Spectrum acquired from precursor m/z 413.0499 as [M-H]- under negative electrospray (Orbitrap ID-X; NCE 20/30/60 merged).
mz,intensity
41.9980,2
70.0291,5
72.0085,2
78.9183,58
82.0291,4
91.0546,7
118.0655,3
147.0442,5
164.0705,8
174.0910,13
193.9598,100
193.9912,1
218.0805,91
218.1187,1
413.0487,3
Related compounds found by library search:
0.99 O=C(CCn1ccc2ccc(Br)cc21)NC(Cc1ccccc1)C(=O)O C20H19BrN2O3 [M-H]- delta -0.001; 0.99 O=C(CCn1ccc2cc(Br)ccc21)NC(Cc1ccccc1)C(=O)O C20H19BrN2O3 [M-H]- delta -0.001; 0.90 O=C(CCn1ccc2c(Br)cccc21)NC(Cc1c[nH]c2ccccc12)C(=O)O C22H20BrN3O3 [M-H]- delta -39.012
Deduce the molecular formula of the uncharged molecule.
C20H19BrN2O3
Major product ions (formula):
218.0805 C12H12NO3-, 193.9598 C8H5BrN-, 174.0910 C11H12NO-, 164.0705 C9H10NO2-, 78.9183 Br-
Compound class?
Amino acids, peptides, and analogues
Molecular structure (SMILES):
O=C(CCn1ccc2c(Br)cccc21)NC(Cc1ccccc1)C(=O)O
